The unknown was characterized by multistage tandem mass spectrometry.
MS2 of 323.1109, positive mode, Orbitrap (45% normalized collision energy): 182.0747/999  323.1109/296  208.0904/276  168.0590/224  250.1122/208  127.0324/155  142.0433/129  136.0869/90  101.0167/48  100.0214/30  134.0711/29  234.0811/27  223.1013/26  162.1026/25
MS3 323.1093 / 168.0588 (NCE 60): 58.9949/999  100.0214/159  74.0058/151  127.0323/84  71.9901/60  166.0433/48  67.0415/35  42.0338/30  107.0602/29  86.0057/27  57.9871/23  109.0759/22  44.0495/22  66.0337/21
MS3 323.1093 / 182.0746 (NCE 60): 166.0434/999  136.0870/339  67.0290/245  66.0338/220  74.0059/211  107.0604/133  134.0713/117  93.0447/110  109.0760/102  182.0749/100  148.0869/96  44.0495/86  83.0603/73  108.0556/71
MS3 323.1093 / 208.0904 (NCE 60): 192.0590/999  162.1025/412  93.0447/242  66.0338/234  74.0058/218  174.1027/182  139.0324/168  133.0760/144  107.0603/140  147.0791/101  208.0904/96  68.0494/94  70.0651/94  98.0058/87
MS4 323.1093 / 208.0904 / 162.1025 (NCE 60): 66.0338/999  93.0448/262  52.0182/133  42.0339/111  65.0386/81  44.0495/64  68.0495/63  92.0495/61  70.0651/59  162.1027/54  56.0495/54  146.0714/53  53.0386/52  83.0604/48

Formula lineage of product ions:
C13H19N6S2+, minus C6H9N3S gives C7H10N3S+
C13H19N6S2+, minus C5H7N3S gives C8H12N3S+
C13H19N6S2+, minus C3H5N3S gives C10H14N3S+, minus CH2S gives C9H12N3+
- Which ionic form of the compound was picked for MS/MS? [M+H]+
- Formula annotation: C13H18N6S2
- Compound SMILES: CSc1nc(C)cc(N2CCN(c3nc(C)ns3)CC2)n1
